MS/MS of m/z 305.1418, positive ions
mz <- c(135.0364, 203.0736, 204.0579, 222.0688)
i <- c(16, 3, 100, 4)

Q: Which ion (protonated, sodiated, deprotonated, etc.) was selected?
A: [M+H]+
Q: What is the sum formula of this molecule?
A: C15H17FN4O2
Q: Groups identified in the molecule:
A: amide, benzene ring, aryl fluoride
Q: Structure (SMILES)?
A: Cc1nc(C(=O)N2COCC2(C)C)nn1-c1ccc(F)cc1
Q: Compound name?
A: 3-(4,4-dimethyl-1,3-oxazolidine-3-carbonyl)-1-(4-fluorophenyl)-5-methyl-1H-1,2,4-triazole
Q: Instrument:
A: Bruker timsTOF Pro 2
Q: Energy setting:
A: 40 eV
Q: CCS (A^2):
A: 171.4
